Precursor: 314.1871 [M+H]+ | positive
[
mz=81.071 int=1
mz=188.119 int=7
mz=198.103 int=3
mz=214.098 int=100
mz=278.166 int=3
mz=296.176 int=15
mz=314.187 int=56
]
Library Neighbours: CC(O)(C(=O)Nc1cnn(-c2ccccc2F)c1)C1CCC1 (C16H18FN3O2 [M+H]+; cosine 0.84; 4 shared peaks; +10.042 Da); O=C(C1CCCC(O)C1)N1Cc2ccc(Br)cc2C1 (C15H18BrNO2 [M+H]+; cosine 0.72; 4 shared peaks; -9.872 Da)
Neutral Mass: 313.1790
Formula: C18H23N3O2
Precursor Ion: C18H24N3O2+
Name: 2-cyclobutyl-2-hydroxy-N-[5-methyl-1-(4-methylphenyl)-1H-pyrazol-3-yl]propanamide
Smiles: Cc1ccc(-n2nc(NC(=O)C(C)(O)C3CCC3)cc2C)cc1
Instrument: Bruker timsTOF Pro 2
Collision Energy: 20 eV
Ccs: 183.0
